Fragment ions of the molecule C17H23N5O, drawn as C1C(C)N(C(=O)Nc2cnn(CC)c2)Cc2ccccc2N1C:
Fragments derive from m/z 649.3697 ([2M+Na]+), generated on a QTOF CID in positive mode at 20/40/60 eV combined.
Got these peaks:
LARGE, above 30% of base peak: 336.1801 / 199.1218. SMALL, below 5%: 138.0639.
